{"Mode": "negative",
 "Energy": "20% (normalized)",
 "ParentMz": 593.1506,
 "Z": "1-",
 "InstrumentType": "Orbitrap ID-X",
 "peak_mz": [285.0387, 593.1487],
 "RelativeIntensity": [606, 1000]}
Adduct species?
[M-H]-
What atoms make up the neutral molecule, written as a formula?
C27H30O15
Which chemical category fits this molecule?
Phenylpropanoids and polyketides > Flavonoids > Flavonoid glycosides
What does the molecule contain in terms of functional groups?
phenol, alcohol, glycoside, benzene ring
Proposed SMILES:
CC1OC(OCC2OC(Oc3cc(O)c4c(=O)cc(-c5ccc(O)c(O)c5)oc4c3)C(O)C(O)C2O)C(O)C(O)C1O
Library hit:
Luteolin 7-rutinoside
